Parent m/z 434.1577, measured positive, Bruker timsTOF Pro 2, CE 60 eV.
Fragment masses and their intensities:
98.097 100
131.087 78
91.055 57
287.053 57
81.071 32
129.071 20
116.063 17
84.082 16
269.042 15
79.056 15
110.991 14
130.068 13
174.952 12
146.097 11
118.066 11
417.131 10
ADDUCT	[M+H]+
NEUTRAL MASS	433.1494
FORMULA	C21H27N3O3S2
RDBE	10
GROUPS	amide; secondary amine; sulfonamide; benzene ring; piperidine; thiophene
SMILES	CC1c2ccccc2CCN1S(=O)(=O)c1ccsc1C(=O)NCC1CCCCN1
